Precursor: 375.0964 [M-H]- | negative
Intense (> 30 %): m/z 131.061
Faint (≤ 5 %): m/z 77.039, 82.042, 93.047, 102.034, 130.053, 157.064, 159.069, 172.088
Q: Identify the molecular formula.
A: C17H20N4O2S2
Q: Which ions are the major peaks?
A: 82.042 C3H4N3-
Q: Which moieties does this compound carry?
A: sulfone, benzene ring, thiazole
Q: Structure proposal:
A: c1(CCC)nc(CS(=O)(=O)c2nnc(C)n2Cc2ccccc2)cs1
Q: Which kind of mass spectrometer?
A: Bruker timsTOF Pro 2
Q: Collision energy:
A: 60 eV
Q: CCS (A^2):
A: 188.4
